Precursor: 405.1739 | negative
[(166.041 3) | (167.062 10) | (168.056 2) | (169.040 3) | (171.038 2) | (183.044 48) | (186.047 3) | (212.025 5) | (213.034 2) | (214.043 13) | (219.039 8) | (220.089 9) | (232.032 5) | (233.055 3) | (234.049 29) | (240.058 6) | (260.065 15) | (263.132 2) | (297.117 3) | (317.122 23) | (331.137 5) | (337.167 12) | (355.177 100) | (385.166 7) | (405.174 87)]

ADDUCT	[M-H]-
FORMULA	C20H24F2N4O3
NEUTRAL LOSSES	FH (hydrogen fluoride) to 385.166
GROUPS	alcohol; methoxy; tertiary amine; nitrile; benzene ring; pyridine; piperidine
SMILES	COCC(O)CN1CCC(Nc2c(C#N)cnc3ccc(OC(F)F)cc23)CC1
INSTRUMENT	Bruker timsTOF Pro 2
COLLISION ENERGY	40 eV
CCS	202.5
